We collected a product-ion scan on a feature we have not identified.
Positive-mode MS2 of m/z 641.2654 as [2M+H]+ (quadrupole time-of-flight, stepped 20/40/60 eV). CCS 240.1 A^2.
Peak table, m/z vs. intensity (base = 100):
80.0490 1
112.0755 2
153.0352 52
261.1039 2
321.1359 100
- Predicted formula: C15H17FN4O3
- Can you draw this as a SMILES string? c1(C2CN(C(=O)c3ccc(CO)c(F)c3)CC2OC)c[nH]nn1
- Compound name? {2-fluoro-4-[(3S,4S)-3-methoxy-4-(1H-1,2,3-triazol-4-yl)pyrrolidine-1-carbonyl]phenyl}methanol
